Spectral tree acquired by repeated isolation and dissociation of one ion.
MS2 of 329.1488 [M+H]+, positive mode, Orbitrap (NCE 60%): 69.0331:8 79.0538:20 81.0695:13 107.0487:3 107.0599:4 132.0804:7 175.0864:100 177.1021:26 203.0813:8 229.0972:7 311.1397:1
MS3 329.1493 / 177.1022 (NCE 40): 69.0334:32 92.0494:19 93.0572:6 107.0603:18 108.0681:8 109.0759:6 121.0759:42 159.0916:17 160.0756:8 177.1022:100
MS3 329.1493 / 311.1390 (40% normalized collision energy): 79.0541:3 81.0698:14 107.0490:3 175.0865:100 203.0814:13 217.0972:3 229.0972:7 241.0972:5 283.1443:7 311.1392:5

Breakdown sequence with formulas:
C18H21N2O4+, minus C8H8O3 gives C10H13N2O+
C18H21N2O4+, minus H2O gives C18H19N2O3+
Formula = C18H20N2O4
Smiles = O=C(O)C1CC=CCC1C(=O)Nc1ccc(N2CCCC2=O)cc1
